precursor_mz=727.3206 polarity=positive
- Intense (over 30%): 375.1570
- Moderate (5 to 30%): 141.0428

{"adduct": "[2M+Na]+", "formula": "C18H20N6O2", "smiles": "Cn1ccnc(N2CCCC(NC(=O)c3cnc4ccccn34)C2)c1=O", "instrument": "Bruker timsTOF Pro 2", "collision_energy": "60 eV", "ccs": "259.2"}
